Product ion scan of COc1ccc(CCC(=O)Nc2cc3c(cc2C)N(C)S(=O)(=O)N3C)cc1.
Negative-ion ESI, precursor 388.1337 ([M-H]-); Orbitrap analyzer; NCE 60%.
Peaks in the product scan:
masses = np.array([41.9980, 61.9876, 119.0496, 128.0827, 145.0637, 146.0717, 147.0797, 160.0874, 162.1030, 172.0510, 290.1296, 308.1402, 324.1727])
heights = np.array([8, 6, 100, 5, 13, 22, 9, 11, 45, 12, 13, 77, 5])
ion = ["CNO-", "", "C8H7O-", "", "", "", "", "C9H10N3-", "C9H12N3-", "", "C18H16N3O-", "C18H18N3O2-", ""]
